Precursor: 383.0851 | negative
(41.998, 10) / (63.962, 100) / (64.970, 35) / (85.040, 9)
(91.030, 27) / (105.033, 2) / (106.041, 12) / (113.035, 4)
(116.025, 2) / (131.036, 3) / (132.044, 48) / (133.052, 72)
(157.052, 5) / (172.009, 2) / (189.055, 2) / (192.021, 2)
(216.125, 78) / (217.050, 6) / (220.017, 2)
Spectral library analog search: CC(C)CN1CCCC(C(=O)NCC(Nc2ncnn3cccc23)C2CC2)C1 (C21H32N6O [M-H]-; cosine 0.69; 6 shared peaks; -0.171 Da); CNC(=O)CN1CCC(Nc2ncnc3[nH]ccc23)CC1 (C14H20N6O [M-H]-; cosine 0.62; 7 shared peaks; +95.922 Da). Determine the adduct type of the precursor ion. [M-H]-. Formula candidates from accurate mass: C16H19ClFN4O2P (+1.5 ppm), C14H18FN6O2PS (-2.6 ppm), C17H21ClN2O4S (+3.4 ppm), C8H17F5N8S2 (-3.6 ppm), C20H18Cl2N4 (+4.0 ppm); 88 CHNOPSFCl formulas within 5 ppm. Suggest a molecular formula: C17H21ClN2O4S. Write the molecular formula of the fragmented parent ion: C17H20ClN2O4S-. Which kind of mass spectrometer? Orbitrap ID-X. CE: NCE 60%.
